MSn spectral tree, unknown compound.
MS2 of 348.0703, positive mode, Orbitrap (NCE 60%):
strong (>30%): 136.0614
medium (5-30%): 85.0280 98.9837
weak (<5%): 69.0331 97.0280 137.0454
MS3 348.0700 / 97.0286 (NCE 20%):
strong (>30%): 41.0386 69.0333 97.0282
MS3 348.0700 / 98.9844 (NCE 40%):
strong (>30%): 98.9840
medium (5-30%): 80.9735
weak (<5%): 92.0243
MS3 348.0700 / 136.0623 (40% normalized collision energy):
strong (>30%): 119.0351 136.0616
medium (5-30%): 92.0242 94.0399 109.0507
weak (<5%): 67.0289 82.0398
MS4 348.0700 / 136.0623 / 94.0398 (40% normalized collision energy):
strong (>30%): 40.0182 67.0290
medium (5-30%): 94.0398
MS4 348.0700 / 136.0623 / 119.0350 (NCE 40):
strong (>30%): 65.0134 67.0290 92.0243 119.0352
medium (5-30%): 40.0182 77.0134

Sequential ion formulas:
C10H15N5O7P+, minus C5H10N5O5P gives C5H5O2+
C10H15N5O7P+, minus C10H11N5O3 gives H4O4P+
C10H15N5O7P+, minus C5H9O7P gives C5H6N5+, minus CH2N2 gives C4H4N3+
C10H15N5O7P+, minus C5H9O7P gives C5H6N5+, minus H3N gives C5H3N4+
ADDUCT	[M+H]+
FORMULA	C10H14N5O7P
CLASS	Nucleosides, nucleotides, and analogues > Ribonucleoside 3'-phosphates
NP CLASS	Carbohydrates; Nucleosides
SMILES	Nc1ncnc2c1ncn2C1OC(CO)C(OP(=O)(O)O)C1O
NAME	3'-Adenylic acid
REPORTED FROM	Homo sapiens, Escherichia coli
